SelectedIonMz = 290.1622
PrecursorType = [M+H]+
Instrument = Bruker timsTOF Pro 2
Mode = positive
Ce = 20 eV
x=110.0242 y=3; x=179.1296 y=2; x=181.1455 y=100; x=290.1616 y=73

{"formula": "C14H19N5O2", "precursor_ion": "C14H20N5O2+", "groups": "amide, piperidine", "smiles": "C1CC(c2n[nH]c(CC)n2)CCN1C(=O)Cc1ccon1", "name": "1-[4-(5-ethyl-1H-1,2,4-triazol-3-yl)piperidin-1-yl]-2-(1,2-oxazol-3-yl)ethan-1-one"}
